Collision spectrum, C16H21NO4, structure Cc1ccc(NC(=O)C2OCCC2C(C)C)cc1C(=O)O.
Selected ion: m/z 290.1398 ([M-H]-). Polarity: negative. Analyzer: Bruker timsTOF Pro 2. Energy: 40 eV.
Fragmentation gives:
Ion at 72.0092, int. 5 [C2H2NO2-]; Ion at 106.0661, int. 20 [C7H8N-];
Ion at 145.0531, int. 3 [C9H7NO-]; Ion at 146.0596, int. 3 [C9H8NO-];
Ion at 156.1026, int. 100 [C8H14NO2-]; Ion at 162.0555, int. 3 [C9H8NO2-];
Ion at 173.0836, int. 3; Ion at 246.1510, int. 24 [C15H20NO2-]
